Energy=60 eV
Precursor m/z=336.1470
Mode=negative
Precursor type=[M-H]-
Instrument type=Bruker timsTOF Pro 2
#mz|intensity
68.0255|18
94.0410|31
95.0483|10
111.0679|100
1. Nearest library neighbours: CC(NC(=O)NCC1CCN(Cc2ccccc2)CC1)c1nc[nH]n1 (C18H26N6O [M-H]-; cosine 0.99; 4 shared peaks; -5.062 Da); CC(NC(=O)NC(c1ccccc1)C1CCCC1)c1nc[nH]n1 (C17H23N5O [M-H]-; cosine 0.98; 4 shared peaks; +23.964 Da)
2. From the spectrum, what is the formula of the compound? C18H19N5O2
3. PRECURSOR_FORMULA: C18H18N5O2-
4. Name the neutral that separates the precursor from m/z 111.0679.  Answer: C14H11NO2
5. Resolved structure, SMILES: CC(NC(=O)NCc1ccc(Oc2ccccc2)cc1)c1nc[nH]n1
